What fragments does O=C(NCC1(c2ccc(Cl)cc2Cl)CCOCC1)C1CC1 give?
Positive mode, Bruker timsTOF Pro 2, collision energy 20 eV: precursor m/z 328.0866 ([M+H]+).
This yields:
{"ions": [[328.087, 100, "C16H20Cl2NO2+"], [260.061, 61, "C12H16Cl2NO+"], [69.034, 19, "C4H5O+"], [243.034, 12, "C12H13Cl2O+"], [98.060, 11, "C5H8NO+"], [86.060, 9, "C4H8NO+"], [158.977, 6, "C7H5Cl2+"], [225.024, 4, "C12H11Cl2+"], [196.993, 3, "C10H7Cl2+"], [182.117, 2, "C10H16NO2+"], [97.065, 2, "C6H9O+"]]}
CCS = 169.7
